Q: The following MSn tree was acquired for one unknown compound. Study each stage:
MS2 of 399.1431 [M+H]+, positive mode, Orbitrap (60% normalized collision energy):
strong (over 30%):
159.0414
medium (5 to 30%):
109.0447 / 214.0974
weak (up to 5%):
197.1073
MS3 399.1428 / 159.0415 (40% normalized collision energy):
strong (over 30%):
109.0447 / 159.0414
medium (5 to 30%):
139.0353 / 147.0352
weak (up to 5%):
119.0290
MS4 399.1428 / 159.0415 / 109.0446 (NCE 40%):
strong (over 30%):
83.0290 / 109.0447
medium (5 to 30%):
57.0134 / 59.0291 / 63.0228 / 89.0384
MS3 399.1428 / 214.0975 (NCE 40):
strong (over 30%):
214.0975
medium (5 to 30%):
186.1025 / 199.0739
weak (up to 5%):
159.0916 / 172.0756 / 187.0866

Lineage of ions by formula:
C21H18F3N4O+, minus C13H12N4O gives C8H6F3+, minus CF2 gives C7H6F+
Based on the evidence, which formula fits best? C21H17F3N4O
Connectivity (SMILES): Cc1ccc(-n2ncc3c(=O)n(Cc4cccc(C(F)(F)F)c4)cnc32)c(C)c1
